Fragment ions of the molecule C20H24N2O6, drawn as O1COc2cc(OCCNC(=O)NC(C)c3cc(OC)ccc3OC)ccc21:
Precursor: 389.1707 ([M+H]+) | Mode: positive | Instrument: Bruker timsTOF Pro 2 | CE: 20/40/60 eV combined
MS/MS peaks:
# below 5%
77.0391, 120.0575, 135.0811, 139.0397, 225.0871
# 5-30%
79.0548, 87.0557, 103.0547, 105.0705, 135.0446, 182.0817
# above 30% of base peak
150.0682, 165.0917
